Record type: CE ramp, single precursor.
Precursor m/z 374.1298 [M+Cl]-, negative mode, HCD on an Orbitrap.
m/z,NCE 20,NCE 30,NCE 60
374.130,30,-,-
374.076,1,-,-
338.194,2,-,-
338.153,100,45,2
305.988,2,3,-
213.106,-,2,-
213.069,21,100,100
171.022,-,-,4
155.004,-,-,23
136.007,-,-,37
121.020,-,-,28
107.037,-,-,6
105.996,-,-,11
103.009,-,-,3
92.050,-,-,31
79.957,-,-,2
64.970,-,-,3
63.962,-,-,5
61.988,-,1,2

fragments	338.153 C16H24N3O3S-; 121.020 C3H7NO2S-; 105.996 C2H4NO2S-; 92.050 C6H6N-
formula	C16H25N3O3S
smiles	CC(C)NS(=O)(=O)c1ccc(NC(=O)NC2CCCCC2)cc1
